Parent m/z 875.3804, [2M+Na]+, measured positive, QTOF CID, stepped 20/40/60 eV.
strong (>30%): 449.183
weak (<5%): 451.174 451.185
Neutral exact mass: 426.1937
Based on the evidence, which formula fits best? C19H30N4O5S
Composition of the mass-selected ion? C38H60N8NaO10S2+
